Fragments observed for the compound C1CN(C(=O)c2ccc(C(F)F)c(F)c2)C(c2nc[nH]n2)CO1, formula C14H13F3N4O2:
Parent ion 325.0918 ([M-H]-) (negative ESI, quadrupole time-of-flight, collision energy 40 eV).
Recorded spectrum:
82.042	0.872,
108.021	0.214,
110.036	1.000,
125.020	0.076,
145.027	0.365,
189.017	0.023,
214.048	0.027,
266.054	0.047
CCS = 170.3
